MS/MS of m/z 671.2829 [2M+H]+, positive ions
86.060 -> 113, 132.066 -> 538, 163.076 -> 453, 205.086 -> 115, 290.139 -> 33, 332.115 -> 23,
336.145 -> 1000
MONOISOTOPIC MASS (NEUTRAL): 335.1369. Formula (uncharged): C17H21NO6. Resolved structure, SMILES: C1CCOc2cc(CCC(=O)N3CCOCC3C(=O)O)ccc2O1. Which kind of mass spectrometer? Bruker timsTOF Pro 2. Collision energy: stepped 20/40/60 eV. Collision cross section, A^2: 246.4.
